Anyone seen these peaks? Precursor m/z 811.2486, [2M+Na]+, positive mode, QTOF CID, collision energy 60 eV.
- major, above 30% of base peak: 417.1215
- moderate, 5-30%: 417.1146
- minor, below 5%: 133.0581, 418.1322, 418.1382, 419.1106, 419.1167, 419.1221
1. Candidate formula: C17H22N4O5S
2. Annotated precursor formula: C34H44N8NaO10S2+
